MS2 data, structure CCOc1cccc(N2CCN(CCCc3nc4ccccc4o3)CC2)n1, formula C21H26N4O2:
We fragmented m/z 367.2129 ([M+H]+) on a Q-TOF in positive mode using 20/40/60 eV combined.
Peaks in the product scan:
{"MZ": [94.0297, 132.0454, 137.0720, 160.0767, 163.0877, 165.1033, 203.1192, 367.2134],
 "int": [3, 7, 33, 68, 6, 18, 7, 100],
 "ion": ["C5H4NO+", "C8H6NO+", "C7H9N2O+", "C10H10NO+", "C9H11N2O+", "C9H13N2O+", "C12H15N2O+", "C21H27N4O2+"]}
